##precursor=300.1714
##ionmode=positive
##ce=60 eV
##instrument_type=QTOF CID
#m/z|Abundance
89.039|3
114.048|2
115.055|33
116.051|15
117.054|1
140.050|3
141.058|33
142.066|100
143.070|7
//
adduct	[M+H]+
precursor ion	C17H22N3O2+
fragments	142.066 C10H8N+, 141.058 C10H7N+
formula	C17H21N3O2
rdbe	9
groups	amide, methoxy, tertiary amine, benzene ring, pyridine, piperazine
smiles	COCC(=O)N1CCN(Cc2cccc3cccnc23)CC1
